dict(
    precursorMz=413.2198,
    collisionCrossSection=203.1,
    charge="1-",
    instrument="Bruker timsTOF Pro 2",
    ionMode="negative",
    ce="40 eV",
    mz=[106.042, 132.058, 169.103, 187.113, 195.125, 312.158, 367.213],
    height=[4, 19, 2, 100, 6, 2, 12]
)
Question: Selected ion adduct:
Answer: [M+HCOO]-
Question: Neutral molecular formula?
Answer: C21H28N4O2
Question: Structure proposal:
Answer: CC(C)c1nnc(CNC(=O)C2CC23CC(C)(C)Oc2ccccc23)n1C
